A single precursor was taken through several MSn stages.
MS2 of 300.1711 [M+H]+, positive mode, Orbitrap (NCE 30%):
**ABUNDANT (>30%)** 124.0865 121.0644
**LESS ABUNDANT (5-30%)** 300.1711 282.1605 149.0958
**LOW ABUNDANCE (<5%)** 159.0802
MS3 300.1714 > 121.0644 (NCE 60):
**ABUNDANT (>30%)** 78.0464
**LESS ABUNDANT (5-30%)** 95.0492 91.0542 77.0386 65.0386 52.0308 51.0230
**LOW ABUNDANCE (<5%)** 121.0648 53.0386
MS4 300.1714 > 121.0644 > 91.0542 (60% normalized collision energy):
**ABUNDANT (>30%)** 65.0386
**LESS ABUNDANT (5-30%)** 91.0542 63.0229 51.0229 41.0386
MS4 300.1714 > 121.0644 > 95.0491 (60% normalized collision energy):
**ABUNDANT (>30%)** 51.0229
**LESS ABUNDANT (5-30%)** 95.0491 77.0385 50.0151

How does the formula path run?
C17H22N3O2+ -(C9H13N3O)-> C8H9O+ -(CH2O)-> C7H7+
C17H22N3O2+ -(C9H13N3O)-> C8H9O+ -(C2H2)-> C6H7O+
Question: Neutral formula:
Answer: C17H21N3O2
Question: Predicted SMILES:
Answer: COc1ccc(CC(C)C(=O)Nc2cc(C3CC3)[nH]n2)cc1
